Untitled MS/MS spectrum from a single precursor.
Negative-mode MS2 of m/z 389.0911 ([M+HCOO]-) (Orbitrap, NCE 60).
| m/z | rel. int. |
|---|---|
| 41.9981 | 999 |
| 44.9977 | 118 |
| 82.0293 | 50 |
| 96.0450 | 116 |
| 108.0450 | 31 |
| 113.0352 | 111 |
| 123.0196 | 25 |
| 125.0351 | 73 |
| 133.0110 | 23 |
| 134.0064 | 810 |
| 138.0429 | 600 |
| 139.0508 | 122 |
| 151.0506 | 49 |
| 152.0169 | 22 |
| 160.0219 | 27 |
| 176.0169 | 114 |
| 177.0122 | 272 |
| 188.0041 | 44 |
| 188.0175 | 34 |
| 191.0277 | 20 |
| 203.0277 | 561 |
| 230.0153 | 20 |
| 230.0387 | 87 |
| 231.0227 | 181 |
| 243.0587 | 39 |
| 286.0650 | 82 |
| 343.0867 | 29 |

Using [M+HCOO]-, the arithmetic 389.0911 - 44.9982 gives 344.0929 Da for M.
Mass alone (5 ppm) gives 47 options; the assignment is C16H16N4O3S, error -4.1 ppm, RDBE 11.
Consistent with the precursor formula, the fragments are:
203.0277 C10H7N2OS-, loss of C7H10N2O4
177.0122 C8H5N2OS-, loss of C9H12N2O4
138.0429 C6H6N2O2-, loss of C11H11N2O3S
134.0064 C7H4NS-, loss of C10H13N3O5
41.9981 CNO-, loss of C16H17N3O4S; cyanate
Likely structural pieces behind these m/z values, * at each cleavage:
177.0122 *N(*)C(=O)c1ccc2ncsc2c1
134.0064 *c1ccc2ncsc2c1
Confirmed: CN1C(=O)NC2(CCN(C(=O)c3ccc4ncsc4c3)CC2)C1=O (C16H16N4O3S).
